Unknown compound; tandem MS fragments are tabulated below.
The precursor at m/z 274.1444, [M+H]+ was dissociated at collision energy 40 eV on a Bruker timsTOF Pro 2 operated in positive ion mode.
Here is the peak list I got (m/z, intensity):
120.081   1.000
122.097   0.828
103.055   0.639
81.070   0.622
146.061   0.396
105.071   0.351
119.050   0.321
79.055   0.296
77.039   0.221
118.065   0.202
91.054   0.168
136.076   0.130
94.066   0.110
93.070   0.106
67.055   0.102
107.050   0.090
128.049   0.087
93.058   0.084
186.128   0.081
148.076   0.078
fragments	146.061 C9H8NO+, 122.097 C8H12N+, 120.081 C8H10N+, 103.055 C8H7+, 81.070 C6H9+
formula	C16H19NO3
smiles	CC(C(=O)O)c1cccc(NC(=O)CC2C=CCC2)c1
